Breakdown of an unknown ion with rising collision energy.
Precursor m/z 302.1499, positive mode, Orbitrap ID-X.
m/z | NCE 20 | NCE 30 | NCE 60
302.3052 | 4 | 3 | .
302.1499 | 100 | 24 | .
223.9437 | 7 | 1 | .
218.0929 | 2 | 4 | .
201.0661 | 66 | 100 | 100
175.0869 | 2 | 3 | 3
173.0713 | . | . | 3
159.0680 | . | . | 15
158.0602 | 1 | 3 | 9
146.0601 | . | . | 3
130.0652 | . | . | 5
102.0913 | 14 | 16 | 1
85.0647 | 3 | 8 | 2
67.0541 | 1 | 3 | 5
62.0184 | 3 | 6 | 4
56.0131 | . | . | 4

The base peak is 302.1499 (C16H20N3O3+) when the collision energy is low and 201.0661 (C11H9N2O2+) when it is high.
Adduct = [M+H]+
Fragments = 201.0661 C11H9N2O2+, 159.0680 C10H9NO+, 102.0913 C5H12NO+
Formula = C16H19N3O3
Smiles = O=C(NCc1cncc(-c2ccoc2)c1)NC1CCOCC1
